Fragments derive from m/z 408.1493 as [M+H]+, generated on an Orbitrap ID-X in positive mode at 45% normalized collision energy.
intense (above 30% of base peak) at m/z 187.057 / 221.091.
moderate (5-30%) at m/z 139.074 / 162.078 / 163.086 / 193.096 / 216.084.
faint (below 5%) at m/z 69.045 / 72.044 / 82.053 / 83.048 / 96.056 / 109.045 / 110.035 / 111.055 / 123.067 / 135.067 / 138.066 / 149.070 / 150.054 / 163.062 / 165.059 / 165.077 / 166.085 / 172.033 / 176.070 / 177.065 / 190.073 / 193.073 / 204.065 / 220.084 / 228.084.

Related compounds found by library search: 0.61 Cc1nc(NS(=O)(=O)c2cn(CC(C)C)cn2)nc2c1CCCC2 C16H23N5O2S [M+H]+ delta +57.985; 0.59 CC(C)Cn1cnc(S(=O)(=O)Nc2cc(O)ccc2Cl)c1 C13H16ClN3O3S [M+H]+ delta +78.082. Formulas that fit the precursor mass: C17H26FNO7S (+1.5 ppm), C16H16F3N9O (-2.4 ppm), C19H28Cl2FNO3 (-2.5 ppm), C18H19F2N5O4 (+3.7 ppm), C15H29ClF2NO5P (-4.8 ppm); 71 CHNOPSFCl formulas within 5 ppm. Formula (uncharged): C18H19F2N5O4. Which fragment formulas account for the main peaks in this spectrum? 190.073 C8H8N5O+; 187.057 C9H9F2O2+; 162.078 C7H8N5+. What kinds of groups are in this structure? alcohol, methoxy, benzene ring, pyrazole, pyrimidine, aryl fluoride. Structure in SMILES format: c1nc(Nc2cnn(CCO)c2)ncc1OCc1c(F)c(OC)cc(OC)c1F.
